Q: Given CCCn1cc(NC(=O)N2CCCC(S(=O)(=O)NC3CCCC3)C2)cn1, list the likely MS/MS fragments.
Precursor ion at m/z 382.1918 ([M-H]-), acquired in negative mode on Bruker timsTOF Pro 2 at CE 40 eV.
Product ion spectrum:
147.0358(6) / 148.0438(31) C5H10NO2S- / 231.1172(100) C10H19N2O2S-
CCS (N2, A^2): 193.2
